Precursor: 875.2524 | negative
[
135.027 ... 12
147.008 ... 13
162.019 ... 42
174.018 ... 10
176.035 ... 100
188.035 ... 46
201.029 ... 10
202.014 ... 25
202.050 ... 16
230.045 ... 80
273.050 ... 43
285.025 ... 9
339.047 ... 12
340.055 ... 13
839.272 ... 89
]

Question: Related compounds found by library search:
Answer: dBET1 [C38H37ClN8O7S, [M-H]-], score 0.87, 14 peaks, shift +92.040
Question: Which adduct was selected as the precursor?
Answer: [M+Cl]-
Question: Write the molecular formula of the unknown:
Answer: C42H45ClN8O7S
Question: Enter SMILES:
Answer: c1(Cl)ccc(C2=NC(CC(=O)NCCCCCCCCNC(=O)COc3cccc4c3C(=O)N(C3CCC(=O)NC3=O)C4=O)c3nnc(C)n3-c3sc(C)c(C)c32)cc1
Question: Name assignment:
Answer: dBET6
Question: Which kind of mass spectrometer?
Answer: Orbitrap ID-X
Question: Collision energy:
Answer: NCE 15/20/60 merged
